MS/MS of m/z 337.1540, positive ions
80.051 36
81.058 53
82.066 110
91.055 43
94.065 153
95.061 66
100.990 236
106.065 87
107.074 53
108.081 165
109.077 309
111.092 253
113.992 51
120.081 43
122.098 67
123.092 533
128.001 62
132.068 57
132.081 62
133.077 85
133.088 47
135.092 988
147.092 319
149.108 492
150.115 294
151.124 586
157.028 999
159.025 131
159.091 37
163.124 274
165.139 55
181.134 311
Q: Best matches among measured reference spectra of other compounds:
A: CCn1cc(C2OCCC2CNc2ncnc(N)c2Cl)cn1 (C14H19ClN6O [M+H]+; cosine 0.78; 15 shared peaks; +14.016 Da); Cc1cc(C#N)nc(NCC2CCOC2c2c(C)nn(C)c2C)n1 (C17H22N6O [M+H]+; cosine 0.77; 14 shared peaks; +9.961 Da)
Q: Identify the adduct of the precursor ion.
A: [M+H]+
Q: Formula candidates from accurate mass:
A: C15H21ClN6O (+0.6 ppm), C13H25N2O6P (+5.1 ppm), C17H30Cl2S (+6.5 ppm), C21H18F2N2 (+8.7 ppm); 53 CHNOPSFCl formulas within 10 ppm
Q: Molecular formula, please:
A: C15H21ClN6O
Q: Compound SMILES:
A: c1(N)ncnc(NCC2CCOC2c2c(C)nn(C)c2C)c1Cl
Q: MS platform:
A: Bruker timsTOF Pro 2
Q: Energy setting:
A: 60 eV
Q: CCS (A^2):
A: 176.9
